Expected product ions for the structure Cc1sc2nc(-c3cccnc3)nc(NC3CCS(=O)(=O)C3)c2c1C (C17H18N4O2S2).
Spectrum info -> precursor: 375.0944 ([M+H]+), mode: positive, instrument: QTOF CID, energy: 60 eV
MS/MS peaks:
78.0341 <42%>[C5H4N+]  204.0599 <7%>[C10H10N3S+]  240.0596 <100%>[C13H10N3S+]  242.0606 <9%>  256.0852 <6%>  257.0861 <9%>[C13H13N4S+]  281.0860 <10%>[C15H13N4S+]  283.1019 <31%>[C15H15N4S+]
Ion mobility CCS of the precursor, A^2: 183.7
